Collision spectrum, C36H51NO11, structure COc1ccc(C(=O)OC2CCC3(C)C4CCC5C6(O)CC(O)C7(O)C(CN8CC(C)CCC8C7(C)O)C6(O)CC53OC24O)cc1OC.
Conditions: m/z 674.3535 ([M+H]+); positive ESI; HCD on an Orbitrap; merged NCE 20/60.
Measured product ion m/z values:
[165.0548, 1000]|[162.1278, 253]|[138.1277, 236]|[188.1437, 169]|[208.1701, 164]|
[164.1436, 144]|[456.2766, 122]|[98.0962, 105]|[438.2666, 72]|[674.3560, 70]|
[110.0963, 70]|[154.1226, 67]|[126.1275, 66]|[174.1279, 58]|[190.1231, 57]|
[192.1386, 49]|[150.1276, 46]|[178.1230, 42]|[124.1119, 41]|[193.1464, 41]
